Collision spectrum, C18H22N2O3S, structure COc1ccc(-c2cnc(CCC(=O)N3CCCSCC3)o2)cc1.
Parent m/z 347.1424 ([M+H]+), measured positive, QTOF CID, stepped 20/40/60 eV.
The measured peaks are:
over 30% at m/z 347.144 [C18H23N2O3S+], 230.082 [C13H12NO3+], 188.071 [C11H10NO2+], 133.065.
5 to 30% at m/z 135.044.
up to 5% at m/z 147.081, 118.069 [C5H12NS+], 118.042.
Ion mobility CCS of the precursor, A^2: 188.0
